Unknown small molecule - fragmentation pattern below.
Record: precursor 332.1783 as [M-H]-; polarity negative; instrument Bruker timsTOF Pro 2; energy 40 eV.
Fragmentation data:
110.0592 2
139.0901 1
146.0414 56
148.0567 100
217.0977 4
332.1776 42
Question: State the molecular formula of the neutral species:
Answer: C18H24FN3O2
Question: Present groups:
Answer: amide, methoxy, tertiary amine, benzene ring, indole, piperidine, aryl fluoride
Question: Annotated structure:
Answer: COCCN1CCC(NC(=O)Cc2c[nH]c3cc(F)ccc23)CC1
